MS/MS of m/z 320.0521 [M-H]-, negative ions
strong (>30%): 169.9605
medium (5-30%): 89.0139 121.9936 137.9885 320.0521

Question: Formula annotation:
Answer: C14H15N3O2S2
Question: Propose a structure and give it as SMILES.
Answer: [O-][S+](Cc1ncc(C)c(OC)c1C)c1nc2sccc2[nH]1
Question: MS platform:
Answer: Orbitrap ID-X
Question: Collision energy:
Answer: stepped or merged NCE 15/20/60
